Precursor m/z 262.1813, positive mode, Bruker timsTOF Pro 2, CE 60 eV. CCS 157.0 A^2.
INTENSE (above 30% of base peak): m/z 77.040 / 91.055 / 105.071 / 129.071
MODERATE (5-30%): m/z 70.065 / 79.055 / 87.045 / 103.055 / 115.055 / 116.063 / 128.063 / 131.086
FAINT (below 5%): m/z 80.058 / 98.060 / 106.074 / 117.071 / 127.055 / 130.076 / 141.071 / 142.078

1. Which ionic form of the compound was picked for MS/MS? [M+H]+
2. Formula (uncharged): C16H23NO2
3. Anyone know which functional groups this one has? carboxylic acid, tertiary amine, benzene ring, pyrrolidine
4. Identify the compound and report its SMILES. Cc1ccc(CC2CCCN2CCCC(=O)O)cc1
